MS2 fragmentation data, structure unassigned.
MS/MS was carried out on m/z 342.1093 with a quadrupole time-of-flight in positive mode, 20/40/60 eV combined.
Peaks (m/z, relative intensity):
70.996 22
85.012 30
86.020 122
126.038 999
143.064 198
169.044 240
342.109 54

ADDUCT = [M+H]+
NEUTRAL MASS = 341.1010
FRAGMENTS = 143.064 C6H11N2S+
FORMULA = C15H17F2N3O2S
RDBE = 8
SMILES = Cc1nc(CNC(=O)NCCOc2ccc(F)cc2F)sc1C
